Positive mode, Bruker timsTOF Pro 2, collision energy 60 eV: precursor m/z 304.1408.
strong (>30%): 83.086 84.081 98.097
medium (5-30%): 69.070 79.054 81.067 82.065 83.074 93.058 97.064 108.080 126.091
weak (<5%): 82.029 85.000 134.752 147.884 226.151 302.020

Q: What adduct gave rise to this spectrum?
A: [M+H]+
Q: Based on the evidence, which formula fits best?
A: C14H17N5O3
Q: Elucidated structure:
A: COc1cnc(-c2noc(C(=O)N3CCC(C)CC3)n2)cn1
